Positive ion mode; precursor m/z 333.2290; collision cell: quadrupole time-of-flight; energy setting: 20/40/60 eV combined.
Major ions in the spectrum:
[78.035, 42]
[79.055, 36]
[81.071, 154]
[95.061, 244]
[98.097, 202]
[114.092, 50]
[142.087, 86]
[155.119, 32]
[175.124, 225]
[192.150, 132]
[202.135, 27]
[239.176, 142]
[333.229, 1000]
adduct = [M+H]+
fragments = 175.124 C11H15N2+, 98.097 C6H12N+, 95.061 C5H7N2+
formula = C18H28N4O2
rdbe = 7
groups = amide, aniline nitrogen, pyridine
smiles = C(C)(C)(C)C(=O)NCC(=O)NC1CCC(Nc2ccccn2)CC1
